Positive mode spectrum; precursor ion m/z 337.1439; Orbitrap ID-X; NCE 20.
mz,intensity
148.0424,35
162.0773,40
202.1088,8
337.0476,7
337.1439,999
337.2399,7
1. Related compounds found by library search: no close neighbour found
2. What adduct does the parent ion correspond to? [M+H]+
3. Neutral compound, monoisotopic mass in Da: 336.1368
4. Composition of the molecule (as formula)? C14H20N6O2S
5. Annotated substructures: sulfonamide, pyrimidine
6. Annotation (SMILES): Cc1cc(N2CC(CN(C)S(=O)(=O)C3CC3)C2)n2ncnc2n1
